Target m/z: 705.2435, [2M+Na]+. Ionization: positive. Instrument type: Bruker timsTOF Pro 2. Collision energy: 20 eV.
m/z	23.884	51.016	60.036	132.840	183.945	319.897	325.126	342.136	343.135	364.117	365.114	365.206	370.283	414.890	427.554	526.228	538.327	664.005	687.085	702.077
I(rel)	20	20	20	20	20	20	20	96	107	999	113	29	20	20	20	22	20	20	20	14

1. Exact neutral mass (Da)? 341.1263
2. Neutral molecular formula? C19H19NO5
